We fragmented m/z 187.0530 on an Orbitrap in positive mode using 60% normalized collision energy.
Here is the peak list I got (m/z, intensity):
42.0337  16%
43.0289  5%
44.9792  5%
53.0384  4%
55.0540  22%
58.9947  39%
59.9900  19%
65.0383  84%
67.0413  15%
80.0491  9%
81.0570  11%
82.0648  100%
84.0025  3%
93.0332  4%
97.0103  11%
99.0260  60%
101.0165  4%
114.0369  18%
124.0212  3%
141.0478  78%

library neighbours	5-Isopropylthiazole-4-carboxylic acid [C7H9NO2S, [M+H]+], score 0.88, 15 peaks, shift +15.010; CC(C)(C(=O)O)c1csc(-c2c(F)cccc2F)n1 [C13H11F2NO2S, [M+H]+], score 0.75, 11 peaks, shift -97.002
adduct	[M+H]+
formula	C7H10N2O2S
fragments	141.0478 C6H9N2S+, 124.0212 C6H6NS+, 114.0369 C5H8NS+, 101.0165 C3H5N2S+
neutral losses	CH2O2 (formic acid (or H2O + CO)) to 141.0478
smiles	CC(C)c1sc(N)nc1C(=O)O
